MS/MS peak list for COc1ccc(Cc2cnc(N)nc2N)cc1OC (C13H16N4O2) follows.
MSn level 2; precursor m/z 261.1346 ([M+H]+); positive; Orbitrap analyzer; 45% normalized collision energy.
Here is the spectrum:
123.066:100 (C5H7N4+),245.104:98 (C12H13N4O2+),217.109:21 (C11H13N4O+),261.135:16 (C13H17N4O2+),81.045:14
